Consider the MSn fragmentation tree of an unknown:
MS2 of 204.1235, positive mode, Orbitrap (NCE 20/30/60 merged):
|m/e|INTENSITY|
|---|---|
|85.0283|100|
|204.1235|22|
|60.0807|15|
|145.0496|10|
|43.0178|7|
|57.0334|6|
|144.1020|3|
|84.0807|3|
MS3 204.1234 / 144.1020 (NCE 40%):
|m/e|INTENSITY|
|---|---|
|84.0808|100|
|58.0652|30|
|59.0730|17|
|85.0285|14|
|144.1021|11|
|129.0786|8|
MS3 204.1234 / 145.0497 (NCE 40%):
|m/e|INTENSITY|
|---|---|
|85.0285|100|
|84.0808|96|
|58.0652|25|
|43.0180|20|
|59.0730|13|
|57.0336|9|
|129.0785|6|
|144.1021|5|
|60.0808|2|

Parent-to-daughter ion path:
C9H18NO4+, minus C2H4O2 gives C7H14NO2+
C9H18NO4+, minus C3H9N gives C6H9O4+
Question: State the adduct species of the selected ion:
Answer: [M]+
Question: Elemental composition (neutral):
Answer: C9H18NO4+
Question: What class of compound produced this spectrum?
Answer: Fatty acid esters
Question: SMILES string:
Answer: C(C)(=O)OC(CC(=O)O)C[N+](C)(C)C
Question: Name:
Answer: Acetyl-L-carnitine
Question: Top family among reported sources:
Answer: Hominidae
